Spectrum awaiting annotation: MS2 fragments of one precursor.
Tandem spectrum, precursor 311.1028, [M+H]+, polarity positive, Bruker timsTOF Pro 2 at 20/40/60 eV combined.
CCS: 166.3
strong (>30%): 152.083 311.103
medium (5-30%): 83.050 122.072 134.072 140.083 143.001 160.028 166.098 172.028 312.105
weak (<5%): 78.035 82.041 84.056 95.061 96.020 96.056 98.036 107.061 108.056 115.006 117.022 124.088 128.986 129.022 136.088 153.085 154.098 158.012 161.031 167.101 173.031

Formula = C12H15ClN6O2
Rdbe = 8
Smiles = COc1ncc(Cl)c(NCC2CCOC2c2ncn[nH]2)n1
